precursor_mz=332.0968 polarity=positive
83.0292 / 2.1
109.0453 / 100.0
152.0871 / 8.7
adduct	[M+H]+
candidate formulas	C17H15ClFN3O (+2.3 ppm), C20H14ClN3 (+5.7 ppm), C10H9F4N9 (-6.6 ppm); 65 CHNOPSFCl formulas within 10 ppm
formula	C17H15ClFN3O
smiles	c1cc(CN(C)Cc2nnc(-c3ccc(Cl)cc3)o2)ccc1F
instrument	Bruker timsTOF Pro 2
collision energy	40 eV
ccs	182.6
